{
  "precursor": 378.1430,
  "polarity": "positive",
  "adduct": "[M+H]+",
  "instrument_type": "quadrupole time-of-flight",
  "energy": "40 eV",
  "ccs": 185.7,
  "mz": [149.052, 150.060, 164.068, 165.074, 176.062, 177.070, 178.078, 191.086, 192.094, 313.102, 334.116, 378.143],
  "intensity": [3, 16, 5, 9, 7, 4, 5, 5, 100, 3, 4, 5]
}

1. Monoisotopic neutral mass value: 377.1351
2. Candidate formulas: C19H18F3N3O2 (+1.6 ppm), C14H25ClN5O3P (-7.0 ppm), C12H23F3N3O5P (+7.9 ppm); 105 CHNOPSFCl formulas within 10 ppm
3. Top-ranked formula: C19H18F3N3O2
4. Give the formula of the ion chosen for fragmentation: C19H19F3N3O2+
5. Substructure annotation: methoxy, benzene ring, morpholine, imidazole, aryl fluoride
6. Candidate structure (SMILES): COc1cc(F)cc(F)c1C1CN(c2nc3ccc(F)cc3n2C)CCO1
7. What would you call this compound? 2-[2-(2,4-difluoro-6-methoxyphenyl)morpholin-4-yl]-6-fluoro-1-methyl-1H-1,3-benzodiazole
